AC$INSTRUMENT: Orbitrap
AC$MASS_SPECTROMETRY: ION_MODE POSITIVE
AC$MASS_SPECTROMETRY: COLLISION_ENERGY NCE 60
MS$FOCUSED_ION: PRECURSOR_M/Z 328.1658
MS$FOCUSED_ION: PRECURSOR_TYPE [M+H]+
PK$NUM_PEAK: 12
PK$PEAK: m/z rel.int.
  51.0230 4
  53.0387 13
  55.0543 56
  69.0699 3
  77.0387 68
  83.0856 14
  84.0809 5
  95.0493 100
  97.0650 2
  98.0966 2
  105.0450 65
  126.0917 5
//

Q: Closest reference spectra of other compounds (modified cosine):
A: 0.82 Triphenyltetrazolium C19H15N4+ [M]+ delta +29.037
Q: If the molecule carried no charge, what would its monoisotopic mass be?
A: 327.1583
Q: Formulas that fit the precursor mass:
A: C18H21N3O3 (+0.7 ppm), C11H27ClN5O2P (-1.7 ppm), C12H22N7O2P (+3.9 ppm), C16H26NO4P (-4.3 ppm); 19 CHNOPSFCl formulas within 5 ppm
Q: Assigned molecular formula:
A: C18H21N3O3
Q: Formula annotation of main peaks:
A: 126.0917 C7H12NO+, 95.0493 C6H7O+, 84.0809 C5H10N+, 83.0856 C6H11+, 77.0387 C6H5+, 55.0543 C4H7+, 53.0387 C4H5+, 51.0230 C4H3+
Q: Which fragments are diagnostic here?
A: 84.0809 = tetrahydropyridinium (piperidine type), 77.0387 = phenyl
Q: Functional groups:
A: amide; methoxy; benzene ring; piperidine
Q: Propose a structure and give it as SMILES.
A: C1CC(C)CCN1C(=O)c1nn(-c2ccccc2)c(=O)cc1OC
